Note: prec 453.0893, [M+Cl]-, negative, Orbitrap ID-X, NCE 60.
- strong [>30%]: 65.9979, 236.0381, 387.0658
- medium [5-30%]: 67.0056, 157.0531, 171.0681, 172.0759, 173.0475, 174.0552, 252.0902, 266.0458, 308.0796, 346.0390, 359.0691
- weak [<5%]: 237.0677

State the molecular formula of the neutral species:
C20H22N2O6S
Structure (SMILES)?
COc1cc(NS(=O)(=O)c2ccc(-c3c(C)noc3C)cc2)cc(OC)c1OC
Proposed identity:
4-(3,5-DIMETHYL-1,2-OXAZOL-4-YL)-N-(3,4,5-TRIMETHOXYPHENYL)BENZENE-1-SULFONAMIDE
